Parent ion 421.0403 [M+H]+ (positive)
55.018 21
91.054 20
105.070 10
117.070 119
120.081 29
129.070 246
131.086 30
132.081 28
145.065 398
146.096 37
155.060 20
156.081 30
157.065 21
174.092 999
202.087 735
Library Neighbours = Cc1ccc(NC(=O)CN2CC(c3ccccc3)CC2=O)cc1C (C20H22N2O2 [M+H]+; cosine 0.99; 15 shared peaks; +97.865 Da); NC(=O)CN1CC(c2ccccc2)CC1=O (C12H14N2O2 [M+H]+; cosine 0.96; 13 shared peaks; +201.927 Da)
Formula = C18H17IN2O2
Smiles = c1cccc(C2CC(=O)N(CC(=O)Nc3ccccc3I)C2)c1
Instrument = Orbitrap ID-X
Collision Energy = merged NCE 15/20/60
